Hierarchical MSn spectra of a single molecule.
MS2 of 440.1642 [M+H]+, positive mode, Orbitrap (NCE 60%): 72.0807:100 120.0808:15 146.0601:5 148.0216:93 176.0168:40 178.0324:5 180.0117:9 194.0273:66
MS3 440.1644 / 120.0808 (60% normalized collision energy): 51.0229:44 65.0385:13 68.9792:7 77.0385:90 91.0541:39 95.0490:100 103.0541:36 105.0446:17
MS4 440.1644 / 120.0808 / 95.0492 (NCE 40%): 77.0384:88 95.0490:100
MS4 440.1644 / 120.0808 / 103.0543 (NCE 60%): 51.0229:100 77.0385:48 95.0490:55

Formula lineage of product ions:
C23H26N3O4S+, minus C15H16N2O4S gives C8H10N+, minus H3N gives C8H7+
Q: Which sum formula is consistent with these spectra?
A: C23H25N3O4S
Q: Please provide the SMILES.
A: O=C(NC(Cc1ccccc1)C(=O)N1CCCC1)C(O)C(O)c1nc2ccccc2s1
